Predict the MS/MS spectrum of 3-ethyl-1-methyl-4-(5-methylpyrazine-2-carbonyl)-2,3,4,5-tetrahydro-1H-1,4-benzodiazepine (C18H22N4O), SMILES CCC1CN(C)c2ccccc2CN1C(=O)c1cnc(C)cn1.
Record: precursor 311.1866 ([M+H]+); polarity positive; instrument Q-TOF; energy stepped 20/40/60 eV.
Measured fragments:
S [above 30% of base peak]: m/z 134.097,192.114,120.060,174.129,311.187,144.082
M [5-30%]: m/z 93.046,145.089,158.097,118.066,159.104,146.094,91.055,162.129,132.081,121.040,131.071
W [below 5%]: m/z 105.071,106.067,178.098
CCS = 177.3
